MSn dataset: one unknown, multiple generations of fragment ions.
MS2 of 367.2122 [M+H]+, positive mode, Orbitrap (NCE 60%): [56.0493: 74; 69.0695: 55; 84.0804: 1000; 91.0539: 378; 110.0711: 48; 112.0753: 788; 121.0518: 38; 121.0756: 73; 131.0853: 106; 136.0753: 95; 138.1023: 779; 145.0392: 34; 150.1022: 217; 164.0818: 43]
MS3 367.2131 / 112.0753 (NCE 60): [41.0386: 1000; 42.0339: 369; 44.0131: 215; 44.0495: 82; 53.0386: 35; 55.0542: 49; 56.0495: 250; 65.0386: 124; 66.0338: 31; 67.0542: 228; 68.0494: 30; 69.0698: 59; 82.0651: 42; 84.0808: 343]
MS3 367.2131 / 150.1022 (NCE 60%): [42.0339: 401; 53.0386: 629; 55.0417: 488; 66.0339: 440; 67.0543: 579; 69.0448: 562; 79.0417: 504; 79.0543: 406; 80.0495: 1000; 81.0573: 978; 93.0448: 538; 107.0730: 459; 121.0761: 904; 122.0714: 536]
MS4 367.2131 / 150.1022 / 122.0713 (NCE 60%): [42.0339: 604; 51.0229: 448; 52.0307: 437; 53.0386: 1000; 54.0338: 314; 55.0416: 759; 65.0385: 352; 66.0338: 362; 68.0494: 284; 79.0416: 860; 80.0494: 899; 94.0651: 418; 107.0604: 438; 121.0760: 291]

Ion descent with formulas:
C21H27N4O2+, minus C15H17N3O gives C6H10NO+
C21H27N4O2+, minus C13H15NO2 gives C8H12N3+, minus C2H4 gives C6H8N3+
formula	C21H26N4O2
smiles	O=C(Nc1c2c(nn1C)CCC2)C1CCCN(C(=O)Cc2ccccc2)C1
